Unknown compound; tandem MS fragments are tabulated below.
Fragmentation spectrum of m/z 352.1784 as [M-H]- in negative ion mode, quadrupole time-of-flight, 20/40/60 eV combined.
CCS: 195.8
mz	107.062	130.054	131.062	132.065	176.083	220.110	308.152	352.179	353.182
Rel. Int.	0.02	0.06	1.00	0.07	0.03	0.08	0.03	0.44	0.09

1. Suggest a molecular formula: C19H23N5O2
2. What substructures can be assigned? amide, benzene ring, imidazole, pyrazole
3. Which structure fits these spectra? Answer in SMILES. Cc1nc2ccccc2n1CCNC(=O)c1n[nH]c2c1CC(C)OC2C
